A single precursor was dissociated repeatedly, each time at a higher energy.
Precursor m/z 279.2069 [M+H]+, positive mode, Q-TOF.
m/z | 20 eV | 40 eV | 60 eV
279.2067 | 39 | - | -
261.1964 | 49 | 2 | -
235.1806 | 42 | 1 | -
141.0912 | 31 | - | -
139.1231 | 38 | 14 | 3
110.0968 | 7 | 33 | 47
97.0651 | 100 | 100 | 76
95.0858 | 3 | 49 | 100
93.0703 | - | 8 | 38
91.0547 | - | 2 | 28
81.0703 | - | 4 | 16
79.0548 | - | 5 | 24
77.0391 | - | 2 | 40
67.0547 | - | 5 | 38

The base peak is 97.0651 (C6H9O+) when the collision energy is low and 95.0858 (C7H11+) when it is high.
{"formula": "C16H26N2O2", "smiles": "CC1OC(C)C(C(=O)NCC2(C#N)CCCCC2)C1C"}
